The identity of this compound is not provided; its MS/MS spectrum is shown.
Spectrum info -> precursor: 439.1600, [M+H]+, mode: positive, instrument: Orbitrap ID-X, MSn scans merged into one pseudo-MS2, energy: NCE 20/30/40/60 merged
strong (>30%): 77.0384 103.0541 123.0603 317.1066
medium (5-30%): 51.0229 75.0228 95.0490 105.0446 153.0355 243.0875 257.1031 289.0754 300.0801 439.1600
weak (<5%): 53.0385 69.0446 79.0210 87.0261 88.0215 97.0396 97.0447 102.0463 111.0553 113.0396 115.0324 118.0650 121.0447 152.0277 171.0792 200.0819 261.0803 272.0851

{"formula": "C23H23FN4O2S", "smiles": "CC(NC(=O)c1ccc(Oc2nccnc2N2CCSCC2)cc1)c1ccc(F)cc1"}
